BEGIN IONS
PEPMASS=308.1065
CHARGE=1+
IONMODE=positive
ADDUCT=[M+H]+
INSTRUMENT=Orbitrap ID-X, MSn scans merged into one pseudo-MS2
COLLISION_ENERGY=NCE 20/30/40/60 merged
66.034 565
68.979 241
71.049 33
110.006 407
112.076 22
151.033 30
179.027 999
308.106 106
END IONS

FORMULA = C14H17N3O3S
PRECURSOR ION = C14H18N3O3S+
SMILES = C1CN(C(=O)c2cc3c(C)nn(C)c3s2)CC1CC(=O)O
